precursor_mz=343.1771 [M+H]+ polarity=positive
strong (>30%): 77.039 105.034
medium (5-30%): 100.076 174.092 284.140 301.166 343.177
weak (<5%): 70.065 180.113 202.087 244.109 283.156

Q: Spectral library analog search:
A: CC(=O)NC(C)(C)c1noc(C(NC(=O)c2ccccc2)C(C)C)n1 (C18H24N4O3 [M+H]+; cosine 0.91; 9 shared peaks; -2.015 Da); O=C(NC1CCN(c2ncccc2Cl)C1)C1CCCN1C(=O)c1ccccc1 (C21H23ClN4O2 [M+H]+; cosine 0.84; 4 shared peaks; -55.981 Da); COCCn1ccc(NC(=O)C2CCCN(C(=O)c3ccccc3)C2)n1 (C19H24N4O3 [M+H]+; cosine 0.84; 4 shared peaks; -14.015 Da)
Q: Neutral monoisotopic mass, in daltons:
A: 342.1692
Q: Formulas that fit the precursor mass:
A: C10H24ClFN8O2 (+1.0 ppm), C18H22N4O3 (+1.8 ppm), C12H24F2N4O5 (-4.8 ppm); 48 CHNOPSFCl formulas within 10 ppm
Q: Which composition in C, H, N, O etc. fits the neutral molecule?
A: C18H22N4O3
Q: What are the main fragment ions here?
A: 301.166 C16H21N4O2+, 284.140 C16H18N3O2+, 174.092 C11H12NO+, 105.034 C7H5O+, 100.076 C5H10NO+, 77.039 C6H5+
Q: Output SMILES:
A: CC(=O)NC(C)(C)c1noc(C2CCCN2C(=O)c2ccccc2)n1
Q: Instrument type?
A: Bruker timsTOF Pro 2
Q: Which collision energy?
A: 20/40/60 eV combined
Q: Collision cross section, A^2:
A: 178.4
